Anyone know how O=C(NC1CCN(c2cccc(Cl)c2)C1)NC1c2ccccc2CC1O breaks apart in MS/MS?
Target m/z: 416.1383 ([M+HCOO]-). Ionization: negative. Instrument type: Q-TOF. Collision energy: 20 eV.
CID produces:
m/z 352.1214 = 100.0 (C20H19ClN3O-); 370.1324 = 91.7 (C20H21ClN3O2-); 130.0658 = 22.9 (C9H8N-); 148.0763 = 5.3 (C9H10NO-); 342.1367 = 3.5 (C19H21ClN3O-); 416.1376 = 2.8.
